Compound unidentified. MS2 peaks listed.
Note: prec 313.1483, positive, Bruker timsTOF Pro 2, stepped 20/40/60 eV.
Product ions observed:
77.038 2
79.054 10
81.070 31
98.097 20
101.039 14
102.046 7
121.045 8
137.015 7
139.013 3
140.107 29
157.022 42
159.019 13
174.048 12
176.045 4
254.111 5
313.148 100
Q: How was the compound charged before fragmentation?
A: [M+H]+
Q: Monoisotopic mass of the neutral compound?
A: 312.1405
Q: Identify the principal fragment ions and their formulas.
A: 174.048 C8H10ClFN+, 157.022 C8H7ClF+, 140.107 C8H14NO+, 121.045 C8H6F+, 101.039 C8H5+, 98.097 C6H12N+, 81.070 C6H9+, 79.054 C6H7+
Q: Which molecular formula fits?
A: C16H22ClFN2O
Q: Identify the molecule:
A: N-(4-{[2-(2-chloro-6-fluorophenyl)ethyl]amino}cyclohexyl)acetamide
Q: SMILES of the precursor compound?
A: CC(=O)NC1CCC(NCCc2c(F)cccc2Cl)CC1
